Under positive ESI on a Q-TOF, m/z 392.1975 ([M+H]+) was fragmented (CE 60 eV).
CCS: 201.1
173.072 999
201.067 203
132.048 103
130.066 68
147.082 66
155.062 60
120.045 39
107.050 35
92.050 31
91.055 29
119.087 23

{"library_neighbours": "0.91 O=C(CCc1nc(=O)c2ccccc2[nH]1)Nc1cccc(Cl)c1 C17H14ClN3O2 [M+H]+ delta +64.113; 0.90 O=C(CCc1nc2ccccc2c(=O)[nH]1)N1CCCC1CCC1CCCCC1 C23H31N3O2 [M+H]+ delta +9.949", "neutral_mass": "391.1896", "formula": "C23H25N3O3", "fragments": "201.067 C11H9N2O2+, 173.072 C10H9N2O+, 155.062 C10H7N2+, 147.082 C10H11O+, 130.066 C9H8N+, 107.050 C7H7O+, 92.050 C6H6N+", "smiles": "c1(=O)[nH]c(CCC(=O)N2CCCC2c2ccc(OCC)cc2)nc2ccccc12"}
